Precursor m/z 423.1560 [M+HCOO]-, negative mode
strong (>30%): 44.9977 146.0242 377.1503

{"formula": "C22H22N2O4", "fragments": "377.1503 C22H21N2O4-; 146.0242 C8H4NO2-", "smiles": "CC(C)(C(=O)NCc1cccc2c1CCOC2)N1C(=O)c2ccccc2C1=O", "instrument": "Orbitrap ID-X", "collision_energy": "NCE 20"}
